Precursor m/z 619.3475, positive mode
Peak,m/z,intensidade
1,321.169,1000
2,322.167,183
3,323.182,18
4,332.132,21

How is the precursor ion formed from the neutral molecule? [2M+Na]+
Elemental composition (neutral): C17H22N4O
MS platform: Bruker timsTOF Pro 2
Which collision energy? 40 eV
CCS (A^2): 238.8
